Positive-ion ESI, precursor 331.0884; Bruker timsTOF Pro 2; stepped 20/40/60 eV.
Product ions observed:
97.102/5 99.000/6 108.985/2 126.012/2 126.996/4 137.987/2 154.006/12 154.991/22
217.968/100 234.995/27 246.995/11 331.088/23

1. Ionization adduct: [M+H]+
2. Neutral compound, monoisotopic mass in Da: 330.0805
3. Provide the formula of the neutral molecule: C14H19ClN2O3S
4. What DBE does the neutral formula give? 6
5. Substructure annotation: amide; sulfonamide; benzene ring; aryl chloride
6. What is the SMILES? CC(C)C1(CNC(=O)c2ccc(S(N)(=O)=O)cc2Cl)CC1
